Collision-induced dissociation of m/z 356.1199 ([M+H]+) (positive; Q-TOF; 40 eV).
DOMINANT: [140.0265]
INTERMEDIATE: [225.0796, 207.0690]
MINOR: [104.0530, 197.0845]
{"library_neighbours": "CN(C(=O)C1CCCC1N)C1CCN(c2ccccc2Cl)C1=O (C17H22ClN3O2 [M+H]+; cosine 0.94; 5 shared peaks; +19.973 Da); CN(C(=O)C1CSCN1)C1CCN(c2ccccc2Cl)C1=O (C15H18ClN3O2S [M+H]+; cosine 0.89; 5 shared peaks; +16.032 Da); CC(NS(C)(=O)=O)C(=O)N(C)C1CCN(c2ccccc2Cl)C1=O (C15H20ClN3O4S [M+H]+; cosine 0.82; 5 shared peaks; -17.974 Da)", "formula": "C16H22ClN3O2S", "fragments": "225.0796 C11H14ClN2O+, 207.0690 C11H12ClN2+, 140.0265 C7H7ClN+", "smiles": "CSCCC(N)C(=O)N(C)C1CCN(c2ccccc2Cl)C1=O"}
